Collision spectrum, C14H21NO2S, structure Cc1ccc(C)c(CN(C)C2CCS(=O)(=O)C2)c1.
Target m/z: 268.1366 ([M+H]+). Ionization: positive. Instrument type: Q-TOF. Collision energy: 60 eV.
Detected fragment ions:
<mzs>77.039 79.055 91.054 93.070 103.054 104.062 115.054 117.071 119.086</mzs>
<intensities>27 6 100 7 26 30 15 24 84</intensities>
<annotation>"C6H5+" "C6H7+" "C7H7+" "C7H9+" "C8H7+" "C8H8+" "C9H7+" "C9H9+" "C9H11+"</annotation>
CCS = 161.0
